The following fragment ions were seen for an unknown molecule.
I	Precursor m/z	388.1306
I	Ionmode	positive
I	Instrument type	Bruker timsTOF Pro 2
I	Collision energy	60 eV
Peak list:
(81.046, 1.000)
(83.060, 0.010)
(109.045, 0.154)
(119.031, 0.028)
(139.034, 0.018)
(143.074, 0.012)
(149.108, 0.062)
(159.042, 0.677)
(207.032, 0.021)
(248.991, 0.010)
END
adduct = [M+H]+
fragments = 159.042 C8H6F3+, 109.045 C7H6F+
formula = C17H20F3N3O2S
groups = sulfonamide; benzene ring; pyrazole; trifluoromethyl
name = N-[(1-cyclopentyl-1H-pyrazol-3-yl)methyl]-1-[3-(trifluoromethyl)phenyl]methanesulfonamide
smiles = O=S(=O)(Cc1cccc(C(F)(F)F)c1)NCc1ccn(C2CCCC2)n1
